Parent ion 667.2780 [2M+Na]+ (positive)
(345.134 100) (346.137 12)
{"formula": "C15H19FN4O3", "instrument": "Bruker timsTOF Pro 2", "collision_energy": "40 eV", "ccs": "246.6"}
